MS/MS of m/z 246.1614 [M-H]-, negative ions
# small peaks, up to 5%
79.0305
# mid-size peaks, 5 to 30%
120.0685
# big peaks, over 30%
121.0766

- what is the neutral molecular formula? C14H21N3O
- Putative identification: 1-(3,5-dimethylpyridin-4-yl)-3-[(1-ethylcyclopropyl)methyl]urea
- Give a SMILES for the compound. CCC1(CNC(=O)Nc2c(C)cncc2C)CC1
- Instrument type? Bruker timsTOF Pro 2
- Collision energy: 60 eV
- CCS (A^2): 163.8
